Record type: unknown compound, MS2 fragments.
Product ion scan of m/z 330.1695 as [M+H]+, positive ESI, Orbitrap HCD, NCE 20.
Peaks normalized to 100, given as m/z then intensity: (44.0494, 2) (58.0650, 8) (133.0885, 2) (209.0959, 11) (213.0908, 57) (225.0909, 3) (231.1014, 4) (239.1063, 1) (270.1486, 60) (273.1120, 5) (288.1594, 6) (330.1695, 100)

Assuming [M+H]+, what neutral mass results? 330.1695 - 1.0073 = 329.1622 Da.
Candidate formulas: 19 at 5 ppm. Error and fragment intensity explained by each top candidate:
C9H21F2N7O4 -0.3 ppm, 100%
C19H23NO4 -1.5 ppm, 100%
C10H25FN5O4P -1.8 ppm, 100%
Equal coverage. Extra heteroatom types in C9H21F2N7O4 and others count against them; C19H23NO4 stands (-1.5 ppm, RDBE 9).
Product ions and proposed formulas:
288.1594 C17H22NO3+, loss of ketene (C2H2O)
270.1486 C17H20NO2+, loss of acetic acid (C2H4O2)
213.0908 C14H13O2+, loss of C5H11NO2
209.0959 C15H13O+, loss of C4H11NO3
58.0650 C3H8N+, loss of C16H16O4
Natural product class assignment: Alkaloids / Tyrosine alkaloids
This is O-Acetylgalanthamine (C19H23NO4): COc1ccc2c3c1OC1CC(OC(C)=O)C=CC31CCN(C)C2
FYI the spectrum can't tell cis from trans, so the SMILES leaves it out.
